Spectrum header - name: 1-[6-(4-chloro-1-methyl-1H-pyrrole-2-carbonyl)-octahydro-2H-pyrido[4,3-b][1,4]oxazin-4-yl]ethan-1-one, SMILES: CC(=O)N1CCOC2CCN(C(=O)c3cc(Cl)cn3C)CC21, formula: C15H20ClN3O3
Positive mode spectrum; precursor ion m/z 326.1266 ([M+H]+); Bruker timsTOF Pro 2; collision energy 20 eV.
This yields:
MZ = { 142.0058, 169.0973, 211.1084, 284.1176, 326.1271 };
rel_int = { 691, 89, 1000, 51, 245 };
CCS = 171.5
